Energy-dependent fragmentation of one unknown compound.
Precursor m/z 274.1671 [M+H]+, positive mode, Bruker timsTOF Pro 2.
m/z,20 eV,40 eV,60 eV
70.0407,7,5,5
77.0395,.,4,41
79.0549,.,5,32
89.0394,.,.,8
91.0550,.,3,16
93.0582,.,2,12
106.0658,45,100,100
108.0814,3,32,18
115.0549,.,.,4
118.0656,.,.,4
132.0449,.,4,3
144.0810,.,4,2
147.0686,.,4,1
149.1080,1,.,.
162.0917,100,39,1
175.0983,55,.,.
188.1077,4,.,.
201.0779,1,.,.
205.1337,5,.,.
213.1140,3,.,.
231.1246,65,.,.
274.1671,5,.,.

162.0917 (C10H12NO+) is most intense at low collision energy but is overtaken by 106.0658 (C7H8N+) at high collision energy.
{"fragments": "231.1246 C12H15N4O+; 175.0983 C9H11N4+; 162.0917 C10H12NO+; 108.0814 C7H10N+; 106.0658 C7H8N+; 93.0582 C6H7N+; 91.0550 C7H7+; 79.0549 C6H7+", "formula": "C14H19N5O", "smiles": "CC(N)C(C)C(=O)Nc1cccc(Cn2cncn2)c1"}
